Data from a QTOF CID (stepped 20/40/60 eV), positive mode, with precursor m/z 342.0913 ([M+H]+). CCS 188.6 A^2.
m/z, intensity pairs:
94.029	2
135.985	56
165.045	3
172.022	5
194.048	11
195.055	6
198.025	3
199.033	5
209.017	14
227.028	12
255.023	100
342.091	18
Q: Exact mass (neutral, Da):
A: 341.0834
Q: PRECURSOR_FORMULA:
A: C17H16N3O3S+
Q: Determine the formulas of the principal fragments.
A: 255.023 C13H7N2O2S+, 227.028 C12H7N2OS+, 209.017 C12H5N2S+, 199.033 C11H7N2S+, 195.055 C12H7N2O+, 172.022 C10H6NS+, 135.985 C6H2NOS+
Q: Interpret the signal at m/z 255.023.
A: C13H7N2O2S+
Q: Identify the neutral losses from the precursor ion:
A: C4H9NO (morpholine) to 255.023
Q: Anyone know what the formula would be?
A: C17H15N3O3S
Q: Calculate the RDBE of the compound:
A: 12
Q: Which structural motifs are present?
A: amide, nitrile, benzene ring, morpholine, thiophene
Q: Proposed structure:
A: N#Cc1ccc(C(=O)Nc2cccc(C(=O)N3CCOCC3)c2)s1
